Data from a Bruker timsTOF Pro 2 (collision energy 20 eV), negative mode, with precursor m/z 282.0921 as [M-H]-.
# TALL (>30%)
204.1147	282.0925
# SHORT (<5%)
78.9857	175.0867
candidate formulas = C10H11F2N7O (+0.2 ppm), C12H17N3O3S (+1.1 ppm), C7H12F3N7O2 (-3.8 ppm), C11H22ClNO3S (-5.4 ppm); 31 CHNOPSFCl formulas within 10 ppm
formula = C12H17N3O3S
precursor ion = C12H16N3O3S-
fragments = 204.1147 C11H14N3O-; 175.0867 C10H11N2O-; 78.9857 CH3O2S-
smiles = C1CC(NC(=O)c2ccncc2)CCN1S(C)(=O)=O
